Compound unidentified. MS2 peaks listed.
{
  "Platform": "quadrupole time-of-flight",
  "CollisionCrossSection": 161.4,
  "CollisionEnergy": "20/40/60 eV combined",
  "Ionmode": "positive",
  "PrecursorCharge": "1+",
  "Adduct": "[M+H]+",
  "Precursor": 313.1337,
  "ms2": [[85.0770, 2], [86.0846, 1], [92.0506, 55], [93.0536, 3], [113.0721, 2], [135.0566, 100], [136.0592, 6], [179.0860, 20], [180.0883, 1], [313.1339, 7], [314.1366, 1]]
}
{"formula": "C13H20N4O3S", "smiles": "CCS(=O)(=O)N1CCN(C(=O)NCc2ccccn2)CC1"}
